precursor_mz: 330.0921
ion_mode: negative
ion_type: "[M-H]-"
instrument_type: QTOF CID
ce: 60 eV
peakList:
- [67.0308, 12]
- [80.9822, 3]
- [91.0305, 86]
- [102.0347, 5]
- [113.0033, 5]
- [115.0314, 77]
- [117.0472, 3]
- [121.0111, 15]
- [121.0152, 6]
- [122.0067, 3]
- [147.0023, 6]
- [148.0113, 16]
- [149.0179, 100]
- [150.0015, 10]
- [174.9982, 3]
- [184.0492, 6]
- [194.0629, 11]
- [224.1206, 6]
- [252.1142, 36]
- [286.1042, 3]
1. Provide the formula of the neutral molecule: C16H17N3O3S
2. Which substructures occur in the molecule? carboxylic acid, amide, pyrrolidine, thiophene, pyrazole
3. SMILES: O=C(O)C1C2CCCC2CN1C(=O)c1ccc(-c2cc[nH]n2)s1
